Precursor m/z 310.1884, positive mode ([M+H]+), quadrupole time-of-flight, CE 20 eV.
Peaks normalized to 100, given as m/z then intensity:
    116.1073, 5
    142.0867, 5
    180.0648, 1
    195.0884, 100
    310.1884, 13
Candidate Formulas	C11H24FN5O4 (-0.4 ppm), C12H28N3O4P (-2.0 ppm), C14H23N5O3 (+3.3 ppm); 14 CHNOPSFCl formulas within 10 ppm
Formula	C14H23N5O3
Groups	methoxy, urea, morpholine, pyrimidine
Smiles	CN(C)c1ncnc(OC)c1NC(=O)N1CC(C)OC(C)C1
